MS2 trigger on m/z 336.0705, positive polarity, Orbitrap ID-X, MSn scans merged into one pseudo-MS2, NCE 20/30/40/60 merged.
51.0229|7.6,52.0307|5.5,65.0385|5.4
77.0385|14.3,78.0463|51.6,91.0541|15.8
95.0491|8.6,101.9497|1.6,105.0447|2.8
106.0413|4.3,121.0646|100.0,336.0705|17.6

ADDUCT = [M+H]+
FORMULA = C15H18BrN3O
FRAGMENTS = 121.0646 C8H9O+; 95.0491 C6H7O+; 91.0541 C7H7+; 78.0463 C6H6+; 77.0385 C6H5+; 65.0385 C5H5+; 52.0307 C4H4+; 51.0229 C4H3+
DIAGNOSTIC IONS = 121.0646 = methoxybenzyl; 91.0541 = benzyl/tropylium; 77.0385 = phenyl
SMILES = COc1ccc(CN2CC(Cn3cc(Br)cn3)C2)cc1
NAME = 4-bromo-1-({1-[(4-methoxyphenyl)methyl]azetidin-3-yl}methyl)-1H-pyrazole
